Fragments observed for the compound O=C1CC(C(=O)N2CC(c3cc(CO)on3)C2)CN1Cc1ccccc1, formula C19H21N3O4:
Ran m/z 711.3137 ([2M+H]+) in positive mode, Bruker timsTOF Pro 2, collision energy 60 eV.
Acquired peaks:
91.055:100[C7H7+] 120.081:14[C8H10N+] 155.082:5[C7H11N2O2+] 237.088:21[C11H13N2O4+] 356.161:6[C19H22N3O4+]
CCS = 259.3
